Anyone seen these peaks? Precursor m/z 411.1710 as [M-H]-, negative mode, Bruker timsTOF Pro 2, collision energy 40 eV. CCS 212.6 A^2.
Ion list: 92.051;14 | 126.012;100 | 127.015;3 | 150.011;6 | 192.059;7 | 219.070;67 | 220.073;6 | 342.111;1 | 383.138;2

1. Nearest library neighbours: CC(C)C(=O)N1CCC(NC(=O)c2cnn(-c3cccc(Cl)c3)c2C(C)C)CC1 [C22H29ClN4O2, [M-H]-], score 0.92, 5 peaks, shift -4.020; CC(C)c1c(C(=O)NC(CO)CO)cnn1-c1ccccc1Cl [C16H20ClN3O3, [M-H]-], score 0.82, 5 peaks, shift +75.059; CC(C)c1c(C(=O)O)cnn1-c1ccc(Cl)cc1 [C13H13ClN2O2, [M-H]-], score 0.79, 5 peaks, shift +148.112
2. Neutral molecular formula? C21H25ClN6O
3. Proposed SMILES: CC(C)c1c(C(=O)NCc2nnc(C3CCC3)n2C)cnn1-c1ccc(Cl)cc1
